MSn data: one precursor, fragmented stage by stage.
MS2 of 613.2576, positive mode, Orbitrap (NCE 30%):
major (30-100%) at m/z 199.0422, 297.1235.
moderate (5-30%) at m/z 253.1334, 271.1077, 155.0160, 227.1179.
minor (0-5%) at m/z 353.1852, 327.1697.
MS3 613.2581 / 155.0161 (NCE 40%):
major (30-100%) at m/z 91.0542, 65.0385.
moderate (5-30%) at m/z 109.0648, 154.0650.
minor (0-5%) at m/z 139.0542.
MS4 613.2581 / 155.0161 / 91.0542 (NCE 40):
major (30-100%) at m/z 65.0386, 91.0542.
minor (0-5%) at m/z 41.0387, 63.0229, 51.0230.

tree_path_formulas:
C32H41N2O8S+, minus C25H34N2O6 gives C7H7O2S+, minus O2S gives C7H7+
Adduct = [M+H]+
Formula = C32H40N2O8S
Smiles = Cc1ccc(S(=O)(=O)OCCOCCOCCOc2ccc(C=Cc3ccc(N(C)C(=O)OC(C)(C)C)cc3)cn2)cc1
